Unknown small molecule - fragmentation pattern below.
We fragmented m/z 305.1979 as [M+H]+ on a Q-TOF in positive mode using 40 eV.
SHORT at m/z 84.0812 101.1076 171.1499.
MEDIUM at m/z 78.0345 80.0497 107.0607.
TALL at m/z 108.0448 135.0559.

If [M+H]+ is correct, the neutral compound is 305.1979 - 1.0073 = 304.1906 Da.
12 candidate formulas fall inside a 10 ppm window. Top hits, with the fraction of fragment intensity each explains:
C9H24N10S 0.0 ppm, 18%
C16H24N4O2 +2.3 ppm, 100%
C11H25ClN8 +5.1 ppm, 88%
C9H21FN10O +7.4 ppm, 43%
Assigning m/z 171.1499 as C9H19N2O+ works for C16H24N4O2; the same peak has no subformula in C11H25ClN8.
Best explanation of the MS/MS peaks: C16H24N4O2 (+2.3 ppm, RDBE 7).
Proposed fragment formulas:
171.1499 C9H19N2O+, loss of C7H6N2O
135.0559 C7H7N2O+, loss of C9H18N2O
108.0448 C6H6NO+, loss of C10H19N3O
107.0607 C6H7N2+, loss of C10H18N2O2
84.0812 C5H10N+, loss of C11H15N3O2
80.0497 C5H6N+, loss of C11H19N3O2
78.0345 C5H4N+, loss of C11H21N3O2
Putative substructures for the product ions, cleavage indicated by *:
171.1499 *N1CC(C)C(NC(=O)C(C)C)C1
135.0559 *C(=O)c1cccnc1NC
107.0607 *c1cccnc1NC
84.0812 *C1CN(*)CC1C
Assigned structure CC(C)C(=O)NC1CN(C(=O)c2cccnc2NC)CC1C; molecular formula C16H24N4O2.
